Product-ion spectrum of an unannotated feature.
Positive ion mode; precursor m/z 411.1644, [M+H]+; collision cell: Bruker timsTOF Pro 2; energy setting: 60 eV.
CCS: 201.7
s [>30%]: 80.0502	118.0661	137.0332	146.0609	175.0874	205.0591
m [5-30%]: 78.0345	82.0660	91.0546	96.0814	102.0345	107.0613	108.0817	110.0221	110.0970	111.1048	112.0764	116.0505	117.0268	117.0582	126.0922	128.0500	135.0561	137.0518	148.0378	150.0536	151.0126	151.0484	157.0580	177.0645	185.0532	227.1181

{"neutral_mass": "410.1566", "fragments": "205.0591 C8H8F3N2O+, 151.0484 C5H6F3N2+, 137.0332 C4H4F3N2+, 96.0814 C6H10N+, 91.0546 C7H7+", "formula": "C19H21F3N4O3", "groups": "methoxy; tertiary amine; nitrile; benzene ring; piperidine; trifluoromethyl", "name": "3-(2-{4-methoxy-4-[3-(2,2,2-trifluoroethyl)-1,2,4-oxadiazol-5-yl]piperidin-1-yl}ethoxy)benzonitrile", "smiles": "COC1(c2nc(CC(F)(F)F)no2)CCN(CCOc2cccc(C#N)c2)CC1"}
